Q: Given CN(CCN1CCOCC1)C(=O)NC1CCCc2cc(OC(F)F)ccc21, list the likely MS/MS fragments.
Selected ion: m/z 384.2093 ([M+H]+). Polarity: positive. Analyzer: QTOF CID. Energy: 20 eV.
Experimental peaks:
384.2104 100 C19H28F2N3O3+
297.1417 9 C15H19F2N2O2+
197.0779 35 C11H11F2O+
188.1401 13 C8H18N3O2+
145.1339 76 C7H17N2O+
114.0920 9 C6H12NO+
101.0717 16 C4H9N2O+
Ion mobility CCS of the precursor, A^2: 191.1
